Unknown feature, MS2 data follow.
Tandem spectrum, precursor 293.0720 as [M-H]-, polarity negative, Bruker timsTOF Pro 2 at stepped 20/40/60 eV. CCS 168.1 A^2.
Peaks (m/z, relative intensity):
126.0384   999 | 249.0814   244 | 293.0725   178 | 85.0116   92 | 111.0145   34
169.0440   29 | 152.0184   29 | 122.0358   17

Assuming [M-H]-, what neutral mass results? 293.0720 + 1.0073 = 294.0793 Da.
Of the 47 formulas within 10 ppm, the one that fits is C12H14N4O3S (+2.1 ppm, RDBE 8).
Annotated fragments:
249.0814 C11H13N4OS-, loss of carbon dioxide (CO2)
126.0384 C6H8NS-, loss of C6H5N3O3
111.0145 C5H5NS-, loss of C7H8N3O3
Portions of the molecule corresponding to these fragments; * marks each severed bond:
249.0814 *Cn1ccc(NC(=O)Cc2nc(C)sc2C)n1
126.0384 *Cc1nc(C)sc1C
111.0145 *c1nc(C)sc1C
Annotation: Cc1nc(CC(=O)Nc2ccn(CC(=O)O)n2)c(C)s1, C12H14N4O3S
